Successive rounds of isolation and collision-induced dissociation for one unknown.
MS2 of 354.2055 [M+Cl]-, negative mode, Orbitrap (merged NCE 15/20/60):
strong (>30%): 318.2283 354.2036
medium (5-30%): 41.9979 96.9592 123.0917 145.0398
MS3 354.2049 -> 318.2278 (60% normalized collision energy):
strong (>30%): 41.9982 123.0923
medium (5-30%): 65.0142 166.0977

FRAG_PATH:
C17H29ClN5O- -(ClH)-> C17H28N5O-
FORMULA: C17H29N5O
SMILES: CC1(C)CC(=NNC(=O)c2cc(C(C)(C)C)[nH]n2)CC(C)(C)N1
